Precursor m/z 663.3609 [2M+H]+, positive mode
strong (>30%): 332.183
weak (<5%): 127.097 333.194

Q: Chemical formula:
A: C15H21N7O2
Q: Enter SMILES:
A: CCn1cnnc1CNC(=O)Nc1ccc(N2CCOCC2)nc1
Q: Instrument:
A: Bruker timsTOF Pro 2
Q: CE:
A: 20 eV
Q: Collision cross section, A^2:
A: 249.1
